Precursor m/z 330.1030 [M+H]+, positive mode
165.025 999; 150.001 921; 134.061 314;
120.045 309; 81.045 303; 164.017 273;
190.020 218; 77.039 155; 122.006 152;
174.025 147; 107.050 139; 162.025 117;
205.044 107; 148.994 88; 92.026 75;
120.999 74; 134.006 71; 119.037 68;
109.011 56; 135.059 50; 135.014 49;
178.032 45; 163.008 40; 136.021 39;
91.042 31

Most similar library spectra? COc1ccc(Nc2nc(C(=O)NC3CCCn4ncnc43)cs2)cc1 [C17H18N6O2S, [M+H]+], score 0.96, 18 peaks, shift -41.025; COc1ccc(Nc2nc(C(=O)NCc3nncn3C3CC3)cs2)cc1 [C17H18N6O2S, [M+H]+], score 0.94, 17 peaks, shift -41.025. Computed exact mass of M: 329.0946. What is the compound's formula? C15H15N5O2S. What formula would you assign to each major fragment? 205.044 C10H9N2OS+; 174.025 C9H6N2S+; 162.025 C8H6N2S+; 120.045 C7H6NO+; 107.050 C7H7O+; 91.042 C6H5N+; 81.045 C4H5N2+; 77.039 C6H5+. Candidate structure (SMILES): c1(OC)ccc(Nc2nc(C(=O)NCc3ncc[nH]3)cs2)cc1. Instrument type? Bruker timsTOF Pro 2. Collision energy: 60 eV. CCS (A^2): 185.3.
